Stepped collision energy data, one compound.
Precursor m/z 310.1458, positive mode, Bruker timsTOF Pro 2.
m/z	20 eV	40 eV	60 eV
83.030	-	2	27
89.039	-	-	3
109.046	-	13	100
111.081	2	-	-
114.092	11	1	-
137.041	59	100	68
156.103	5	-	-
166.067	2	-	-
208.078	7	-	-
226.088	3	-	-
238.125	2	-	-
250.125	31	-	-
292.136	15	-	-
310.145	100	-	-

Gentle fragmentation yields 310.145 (C16H21FNO4+) as the main ion, while stronger fragmentation makes 109.046 (C7H6F+) the main ion.
Q: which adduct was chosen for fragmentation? [M+H]+. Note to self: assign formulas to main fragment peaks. 292.136 C16H19FNO3+; 250.125 C14H17FNO2+; 137.041 C8H6FO+; 114.092 C6H12NO+; 109.046 C7H6F+. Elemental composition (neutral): C16H20FNO4. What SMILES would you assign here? Cc1ccc(F)c(C(=O)N(CCC(=O)O)CC2CCCO2)c1.
